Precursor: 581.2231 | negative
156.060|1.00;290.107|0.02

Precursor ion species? [2M-H]-
Formula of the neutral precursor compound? C13H17N5OS
Resolved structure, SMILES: n1cccc(CNC(=O)Nc2nc(C(C)(C)C)ns2)c1
Identify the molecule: 3-(3-tert-butyl-1,2,4-thiadiazol-5-yl)-1-[(pyridin-3-yl)methyl]urea
MS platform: Bruker timsTOF Pro 2
Collision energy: 60 eV
Collision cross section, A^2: 238.8
